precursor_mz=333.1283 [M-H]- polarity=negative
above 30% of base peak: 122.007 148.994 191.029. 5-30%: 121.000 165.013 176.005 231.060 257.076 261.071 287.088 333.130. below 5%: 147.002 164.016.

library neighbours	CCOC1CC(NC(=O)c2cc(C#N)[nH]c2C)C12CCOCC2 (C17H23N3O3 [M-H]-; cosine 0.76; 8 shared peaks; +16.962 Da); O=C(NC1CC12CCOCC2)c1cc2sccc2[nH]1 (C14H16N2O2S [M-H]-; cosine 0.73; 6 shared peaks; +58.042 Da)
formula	C17H22N2O3S
fragments	191.029 C9H7N2OS-, 148.994 C7H3NOS-, 122.007 C6H4NS-
smiles	c1cc2[nH]c(C(=O)NC3CC(OCC)C34CCOCC4)cc2s1
instrument	Bruker timsTOF Pro 2
collision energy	40 eV
ccs	187.3
